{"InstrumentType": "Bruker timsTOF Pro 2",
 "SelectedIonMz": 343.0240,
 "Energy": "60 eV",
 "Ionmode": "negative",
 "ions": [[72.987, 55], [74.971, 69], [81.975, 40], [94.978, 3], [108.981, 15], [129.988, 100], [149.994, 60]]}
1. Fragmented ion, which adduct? [M-H]-
2. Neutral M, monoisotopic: 344.0310
3. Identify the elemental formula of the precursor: C13H10ClF2N4OS-
4. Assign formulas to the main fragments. 149.994 C3H2F2N3S-, 129.988 C3HFN3S-
5. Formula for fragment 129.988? C3HFN3S-
6. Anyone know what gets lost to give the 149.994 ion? C10H8ClNO
7. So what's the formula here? C13H11ClF2N4OS
8. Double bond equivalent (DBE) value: 9
9. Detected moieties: urea, benzene ring, aryl chloride
10. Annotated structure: C1(NC(=O)Nc2nnc(C(F)F)s2)CCc2cc(Cl)ccc21
